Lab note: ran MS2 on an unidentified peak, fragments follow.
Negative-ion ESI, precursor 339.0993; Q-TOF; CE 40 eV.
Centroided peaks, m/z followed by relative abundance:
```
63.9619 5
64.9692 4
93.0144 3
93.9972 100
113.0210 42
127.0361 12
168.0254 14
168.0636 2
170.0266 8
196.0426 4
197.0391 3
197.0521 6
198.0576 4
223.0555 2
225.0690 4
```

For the [M-H]- case the neutral comes to 339.0993 + 1.0073 = 340.1066 Da.
Taking C16H18F2N2O2S from the 87 candidates at 10 ppm (+2.6 ppm error, RDBE 8).
Fragments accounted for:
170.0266 C7H8NO2S-, loss of C9H9F2N
127.0361 C7H5F2-, loss of C9H12N2O2S
113.0210 C6H3F2-, loss of C10H14N2O2S
93.9972 CH4NO2S-, loss of C15H13F2N
63.9619 O2S-, loss of C16H17F2N2
Confirmed: CNS(=O)(=O)c1cccc(C(C)NCc2ccc(F)c(F)c2)c1 (C16H18F2N2O2S).
